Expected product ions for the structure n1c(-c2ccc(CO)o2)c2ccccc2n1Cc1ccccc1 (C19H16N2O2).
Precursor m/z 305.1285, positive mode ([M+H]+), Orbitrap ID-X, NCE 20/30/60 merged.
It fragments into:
# over 30%
91.0539 [C7H7+]
# 5 to 30%
197.0710 [C12H9N2O+] 214.0740 [C12H10N2O2+] 305.1287 [C19H17N2O2+]
# up to 5%
65.0383 [C5H5+] 287.1186 [C19H15N2O+]
